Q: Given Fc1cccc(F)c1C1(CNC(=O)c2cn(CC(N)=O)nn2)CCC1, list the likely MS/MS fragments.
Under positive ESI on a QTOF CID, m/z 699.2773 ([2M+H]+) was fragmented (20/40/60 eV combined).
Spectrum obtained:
s (> 30 %) at m/z 127.0355 / 350.1428.
m (5–30 %) at m/z 97.0398 / 99.0557 / 125.0348 / 181.0825.
